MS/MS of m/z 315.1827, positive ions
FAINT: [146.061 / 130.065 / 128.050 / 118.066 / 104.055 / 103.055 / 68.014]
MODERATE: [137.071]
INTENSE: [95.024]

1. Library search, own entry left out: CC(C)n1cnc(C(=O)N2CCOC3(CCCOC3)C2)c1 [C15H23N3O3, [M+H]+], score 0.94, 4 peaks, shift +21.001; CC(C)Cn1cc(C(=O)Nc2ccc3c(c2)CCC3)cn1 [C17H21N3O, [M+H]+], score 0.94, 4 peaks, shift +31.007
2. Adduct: [M+H]+
3. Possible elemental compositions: C17H22N4O2 (+3.7 ppm), C17H30OS2 (+5.1 ppm), C12H28FN2O4P (-5.2 ppm), C9H26N6O4S (+5.7 ppm), C12H22F4N4O (+7.8 ppm); 26 CHNOPSFCl formulas within 10 ppm
4. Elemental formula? C17H22N4O2
5. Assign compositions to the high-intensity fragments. 146.061 C9H8NO+; 137.071 C7H9N2O+; 95.024 C4H3N2O+
6. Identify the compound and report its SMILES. CCCn1cc(C(=O)N2CCC(c3cccnc3OC)C2)cn1
7. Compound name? 2-methoxy-3-[1-(1-propyl-1H-pyrazole-4-carbonyl)pyrrolidin-3-yl]pyridine
8. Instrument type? Bruker timsTOF Pro 2
9. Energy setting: 60 eV
10. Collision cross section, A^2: 180.0
